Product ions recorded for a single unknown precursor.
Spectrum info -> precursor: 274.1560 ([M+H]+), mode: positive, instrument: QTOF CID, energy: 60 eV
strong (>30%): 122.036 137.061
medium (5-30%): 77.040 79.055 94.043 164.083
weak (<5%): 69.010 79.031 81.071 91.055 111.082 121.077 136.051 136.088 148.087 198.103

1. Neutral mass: 273.1477
2. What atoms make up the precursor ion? C15H20N3O2+
3. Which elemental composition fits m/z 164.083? C8H10N3O+
4. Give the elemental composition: C15H19N3O2
5. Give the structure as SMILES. o1c(CC)cc(C)c1C(=O)Nc1cc2n(n1)CCCC2
